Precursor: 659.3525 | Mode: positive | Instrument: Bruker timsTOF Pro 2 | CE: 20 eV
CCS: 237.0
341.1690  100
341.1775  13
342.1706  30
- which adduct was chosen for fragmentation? [2M+Na]+
- Neutral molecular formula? C15H22N6O2
